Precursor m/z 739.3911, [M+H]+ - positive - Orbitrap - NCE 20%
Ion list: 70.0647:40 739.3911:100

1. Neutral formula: C40H50N8O6
2. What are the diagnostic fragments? 70.0647 = pyrrolinium (proline/pyrrolidine immonium)
3. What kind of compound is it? Amino acids, peptides, and analogues
4. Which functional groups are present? amide; methoxy; carbamate; benzene ring; pyrrolidine; imidazole
5. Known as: Daclatasvir
6. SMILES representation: COC(=O)NC(C(=O)N1CCCC1c1ncc(-c2ccc(-c3ccc(-c4cnc(C5CCCN5C(=O)C(NC(=O)OC)C(C)C)[nH]4)cc3)cc2)[nH]1)C(C)C
